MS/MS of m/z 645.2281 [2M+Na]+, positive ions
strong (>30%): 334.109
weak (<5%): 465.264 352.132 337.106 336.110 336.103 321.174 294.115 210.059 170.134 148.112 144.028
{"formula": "C15H21NO4S", "smiles": "O=S(=O)(c1ccccc1)N1CCCC1C1COCCC1O", "name": "3-[1-(benzenesulfonyl)pyrrolidin-2-yl]oxan-4-ol", "instrument": "Bruker timsTOF Pro 2", "collision_energy": "60 eV", "ccs": "241.5"}
